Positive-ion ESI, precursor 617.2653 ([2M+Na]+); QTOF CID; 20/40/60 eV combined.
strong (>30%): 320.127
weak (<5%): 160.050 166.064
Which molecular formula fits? C15H20FNO4. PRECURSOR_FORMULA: C30H40F2N2NaO8+. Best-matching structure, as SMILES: COc1cc(C)ccc1OCC(=O)N1CC(F)CC1CO.
